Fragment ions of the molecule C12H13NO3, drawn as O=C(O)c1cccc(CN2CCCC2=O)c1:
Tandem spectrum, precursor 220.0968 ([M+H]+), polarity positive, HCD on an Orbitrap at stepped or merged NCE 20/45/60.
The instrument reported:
| m/z | rel. int. |
|---|---|
| 220.0968 | 999 |
| 202.0863 | 35 |
| 174.0912 | 20 |
| 135.0439 | 409 |
| 119.0488 | 512 |
| 107.0490 | 75 |
| 98.0598 | 55 |
| 95.0490 | 74 |
| 91.0540 | 273 |
| 89.0384 | 33 |
| 79.0540 | 96 |
| 77.0385 | 27 |
| 70.0649 | 31 |
| 69.0333 | 21 |
| 65.0384 | 38 |
